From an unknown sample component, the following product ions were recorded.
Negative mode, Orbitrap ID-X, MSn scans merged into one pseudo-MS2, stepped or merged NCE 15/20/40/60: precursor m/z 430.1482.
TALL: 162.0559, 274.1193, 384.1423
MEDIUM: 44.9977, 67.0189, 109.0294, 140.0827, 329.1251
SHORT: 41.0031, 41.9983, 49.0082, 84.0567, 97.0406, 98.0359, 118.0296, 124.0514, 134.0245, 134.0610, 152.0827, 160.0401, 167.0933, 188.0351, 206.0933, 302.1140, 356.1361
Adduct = [M+HCOO]-
Neutral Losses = CH2O2 (formic acid from the adduct) to 384.1423
Formula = C17H19N7O4
Smiles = Cc1oc(-c2ccco2)nc1CC(=O)N1CCN(C(=O)Cn2cnnn2)CC1
